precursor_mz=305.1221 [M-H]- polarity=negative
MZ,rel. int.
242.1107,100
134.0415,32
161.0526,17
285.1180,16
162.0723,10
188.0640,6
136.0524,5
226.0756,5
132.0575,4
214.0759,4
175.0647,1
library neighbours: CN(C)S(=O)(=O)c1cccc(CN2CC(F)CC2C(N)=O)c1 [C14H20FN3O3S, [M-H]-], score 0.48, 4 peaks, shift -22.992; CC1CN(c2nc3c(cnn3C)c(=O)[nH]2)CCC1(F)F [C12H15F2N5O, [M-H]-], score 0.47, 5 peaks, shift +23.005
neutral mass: 306.1292
formula: C15H16F2N4O
precursor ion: C15H15F2N4O-
neutral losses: FH (hydrogen fluoride) to 285.1180
smiles: NC(=O)C1CC(F)CN1Cc1ccnn1-c1ccc(F)cc1
instrument: Bruker timsTOF Pro 2
collision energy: 20 eV
ccs: 165.4
